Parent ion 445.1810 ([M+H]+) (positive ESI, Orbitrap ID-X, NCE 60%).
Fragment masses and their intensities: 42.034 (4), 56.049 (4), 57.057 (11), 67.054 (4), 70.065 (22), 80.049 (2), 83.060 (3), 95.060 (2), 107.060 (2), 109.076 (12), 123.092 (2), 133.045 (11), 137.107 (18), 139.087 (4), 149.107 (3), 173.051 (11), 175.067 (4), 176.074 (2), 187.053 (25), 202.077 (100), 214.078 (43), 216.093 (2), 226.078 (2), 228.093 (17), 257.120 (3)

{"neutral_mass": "444.1744", "precursor_ion": "C21H26FN6O2S+", "fragments": "214.078 C12H9FN3+, 202.077 C11H9FN3+, 187.053 C7H11N2O2S+", "formula": "C21H25FN6O2S", "rdbe": "12", "groups": "aniline nitrogen; sulfonamide; benzene ring; pyrazole; aryl fluoride", "smiles": "CCn1nc(C)c(S(=O)(=O)N(C)C2CN(c3ccc(-c4ccc(F)cc4)nn3)C2)c1C"}
